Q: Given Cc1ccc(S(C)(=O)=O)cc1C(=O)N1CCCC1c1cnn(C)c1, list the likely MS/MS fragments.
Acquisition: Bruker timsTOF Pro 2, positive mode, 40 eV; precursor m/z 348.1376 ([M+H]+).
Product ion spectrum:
strong, > 30 %: [197.027 [C9H9O3S+]]
medium, 5–30 %: [107.049, 169.032 [C8H9O2S+], 199.024]
weak, ≤ 5 %: [135.092 [C8H11N2+]]
Ion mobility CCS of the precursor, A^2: 172.9
